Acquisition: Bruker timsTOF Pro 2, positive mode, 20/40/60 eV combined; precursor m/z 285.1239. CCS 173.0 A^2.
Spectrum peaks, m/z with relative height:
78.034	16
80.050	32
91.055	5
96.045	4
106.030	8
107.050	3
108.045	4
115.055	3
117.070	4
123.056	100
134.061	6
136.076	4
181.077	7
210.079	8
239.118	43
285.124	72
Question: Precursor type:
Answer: [M+H]+
Question: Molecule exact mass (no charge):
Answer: 284.1161
Question: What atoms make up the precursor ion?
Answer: C16H17N2O3+
Question: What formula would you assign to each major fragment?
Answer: 239.118 C15H15N2O+, 123.056 C6H7N2O+, 106.030 C6H4NO+, 80.050 C5H6N+, 78.034 C5H4N+
Question: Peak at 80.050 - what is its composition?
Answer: C5H6N+
Question: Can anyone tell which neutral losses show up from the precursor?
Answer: CH2O2 (formic acid (or H2O + CO)) to 239.118
Question: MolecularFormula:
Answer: C16H16N2O3
Question: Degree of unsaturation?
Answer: 10
Question: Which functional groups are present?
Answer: carboxylic acid; amide; benzene ring; pyridine
Question: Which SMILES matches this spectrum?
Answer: CCC(NC(=O)c1cccnc1)(C(=O)O)c1ccccc1
